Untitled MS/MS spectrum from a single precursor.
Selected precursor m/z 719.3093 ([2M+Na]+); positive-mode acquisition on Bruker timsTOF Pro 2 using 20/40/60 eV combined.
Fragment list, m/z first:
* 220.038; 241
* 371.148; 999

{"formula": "C20H20N4O2", "smiles": "O=C(c1ccc(-c2ccccc2)[nH]c1=O)N1CCCC(n2cccn2)C1", "name": "6-phenyl-3-[3-(1H-pyrazol-1-yl)piperidine-1-carbonyl]-1,2-dihydropyridin-2-one"}
